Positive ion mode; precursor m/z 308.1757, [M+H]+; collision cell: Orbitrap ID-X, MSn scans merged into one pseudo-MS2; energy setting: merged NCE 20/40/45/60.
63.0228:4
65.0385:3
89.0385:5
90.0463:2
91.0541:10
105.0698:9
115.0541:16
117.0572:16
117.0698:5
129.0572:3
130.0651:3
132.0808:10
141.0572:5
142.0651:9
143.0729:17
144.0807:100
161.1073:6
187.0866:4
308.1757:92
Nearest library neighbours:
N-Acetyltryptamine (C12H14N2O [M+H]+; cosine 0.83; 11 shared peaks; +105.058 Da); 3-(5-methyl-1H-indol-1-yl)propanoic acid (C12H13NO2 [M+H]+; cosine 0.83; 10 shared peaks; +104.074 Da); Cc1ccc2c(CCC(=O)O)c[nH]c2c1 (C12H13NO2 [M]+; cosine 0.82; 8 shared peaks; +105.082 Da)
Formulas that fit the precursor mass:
C19H21N3O (-0.1 ppm), C11H23ClFN7 (-1.1 ppm), C11H25N5O3S (+2.0 ppm), C16H22FN3O2 (-3.8 ppm), C14H21F4N3 (+4.1 ppm); 8 CHNOPSFCl formulas within 5 ppm
Molecular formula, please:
C19H21N3O
MS2 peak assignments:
144.0807 C10H10N+, 143.0729 C10H9N+, 115.0541 C9H7+
What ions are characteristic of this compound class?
91.0541 = benzyl/tropylium
Functional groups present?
urea; benzene ring; pyridine; pyrrolidine
Output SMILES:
CC(NC(=O)N1CCC2Cc3ncccc3C21)c1ccccc1
